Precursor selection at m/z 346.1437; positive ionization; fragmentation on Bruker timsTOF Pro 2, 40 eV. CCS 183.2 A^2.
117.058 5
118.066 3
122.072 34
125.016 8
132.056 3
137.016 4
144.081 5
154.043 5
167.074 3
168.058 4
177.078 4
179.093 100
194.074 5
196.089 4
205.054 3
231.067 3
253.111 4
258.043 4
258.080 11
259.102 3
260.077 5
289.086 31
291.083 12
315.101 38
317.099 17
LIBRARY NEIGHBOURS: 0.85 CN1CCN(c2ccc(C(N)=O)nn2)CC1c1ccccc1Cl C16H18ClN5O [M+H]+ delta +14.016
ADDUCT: [M+H]+
NEUTRAL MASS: 345.1356
FORMULA: C17H20ClN5O
FRAGMENTS: 315.101 C16H16ClN4O+, 289.086 C14H14ClN4O+, 258.080 C14H13ClN3+, 179.093 C8H11N4O+, 122.072 C6H8N3+
DIAGNOSTIC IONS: 125.016 = chlorobenzyl
GROUPS: amide; tertiary amine; benzene ring; piperazine; aryl chloride
SMILES: CNC(=O)c1ccc(N2CCN(C)C(c3ccccc3Cl)C2)nn1
